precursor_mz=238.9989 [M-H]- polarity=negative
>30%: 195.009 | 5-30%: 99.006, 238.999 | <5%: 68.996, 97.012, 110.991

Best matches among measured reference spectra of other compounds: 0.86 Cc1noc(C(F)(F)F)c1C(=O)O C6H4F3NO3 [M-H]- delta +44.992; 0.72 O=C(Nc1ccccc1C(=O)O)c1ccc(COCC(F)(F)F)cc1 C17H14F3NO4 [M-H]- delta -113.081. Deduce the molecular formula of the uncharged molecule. C8H7F3O3S. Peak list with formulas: 195.009 C7H6F3OS-; 99.006 C2H2F3O-; 97.012 C5H5S-. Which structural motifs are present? carboxylic acid; thiophene; trifluoromethyl. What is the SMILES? O=C(O)c1ccc(COCC(F)(F)F)s1. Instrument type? Orbitrap ID-X. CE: 15% (normalized).
